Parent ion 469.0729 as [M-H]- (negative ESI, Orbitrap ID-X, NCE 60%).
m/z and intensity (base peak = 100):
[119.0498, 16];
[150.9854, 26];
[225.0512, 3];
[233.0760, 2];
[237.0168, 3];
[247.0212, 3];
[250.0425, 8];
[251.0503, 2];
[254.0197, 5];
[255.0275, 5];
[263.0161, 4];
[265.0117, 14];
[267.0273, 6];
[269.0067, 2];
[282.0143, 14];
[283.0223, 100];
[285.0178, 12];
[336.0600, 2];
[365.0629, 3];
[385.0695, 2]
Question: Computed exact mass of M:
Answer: 470.0800
Question: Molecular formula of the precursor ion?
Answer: C25H16F3O4S-
Question: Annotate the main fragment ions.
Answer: 285.0178 C19H6FS-; 119.0498 C8H7O-
Question: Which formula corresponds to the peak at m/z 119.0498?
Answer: C8H7O-
Question: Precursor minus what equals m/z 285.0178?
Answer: C6H10F2O4
Question: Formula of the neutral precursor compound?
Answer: C25H17F3O4S
Question: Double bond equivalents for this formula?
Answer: 16
Question: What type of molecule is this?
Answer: Cinnamic acids
Question: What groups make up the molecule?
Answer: carboxylic acid, phenol, benzene ring, thiophene, aryl fluoride
Question: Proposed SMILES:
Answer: CC(F)(F)c1cc(F)ccc1-c1sc2cc(O)ccc2c1Oc1ccc(C=CC(=O)O)cc1
